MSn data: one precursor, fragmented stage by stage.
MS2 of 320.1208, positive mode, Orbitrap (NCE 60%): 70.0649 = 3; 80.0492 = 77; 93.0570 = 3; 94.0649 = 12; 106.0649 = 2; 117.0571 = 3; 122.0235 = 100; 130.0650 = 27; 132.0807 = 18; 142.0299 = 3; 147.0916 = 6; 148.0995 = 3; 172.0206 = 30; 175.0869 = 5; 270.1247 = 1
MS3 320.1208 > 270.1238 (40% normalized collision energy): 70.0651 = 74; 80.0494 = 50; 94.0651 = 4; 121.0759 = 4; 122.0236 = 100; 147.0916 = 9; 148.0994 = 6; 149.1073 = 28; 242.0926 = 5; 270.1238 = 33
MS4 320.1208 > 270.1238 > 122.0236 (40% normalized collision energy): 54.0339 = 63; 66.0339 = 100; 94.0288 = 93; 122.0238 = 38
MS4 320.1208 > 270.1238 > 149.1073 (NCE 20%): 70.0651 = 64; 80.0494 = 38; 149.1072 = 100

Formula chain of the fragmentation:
C16H16F2N3O2+ -(CF2)-> C15H16N3O2+ -(C9H12N2)-> C6H4NO2+
C16H16F2N3O2+ -(CF2)-> C15H16N3O2+ -(C6H3NO2)-> C9H13N2+
adduct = [M+H]+
formula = C16H15F2N3O2
smiles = c1(OC(F)F)ccc(C(=O)N2CCCC2c2ccncc2)cn1
